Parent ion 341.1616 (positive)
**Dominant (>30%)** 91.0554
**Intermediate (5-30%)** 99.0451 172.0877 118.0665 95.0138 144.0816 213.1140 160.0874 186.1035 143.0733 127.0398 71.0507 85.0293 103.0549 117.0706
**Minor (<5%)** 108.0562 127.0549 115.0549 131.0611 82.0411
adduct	[M+H]+
candidate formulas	C11H26ClN6O2P (0.0 ppm), C18H20N4O3 (+2.3 ppm), C12H22F2N4O5 (-4.4 ppm), C14H24F3N2O2P (+4.6 ppm); 48 CHNOPSFCl formulas within 10 ppm
formula	C18H20N4O3
fragments	213.1140 C12H13N4+, 172.0877 C10H10N3+, 99.0451 C5H7O2+, 95.0138 C5H3O2+, 91.0554 C7H7+
smiles	COC(=O)C1CC1C(=O)N1CCn2c(Cc3ccccc3)nnc2C1
instrument	Bruker timsTOF Pro 2
collision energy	60 eV
ccs	185.3
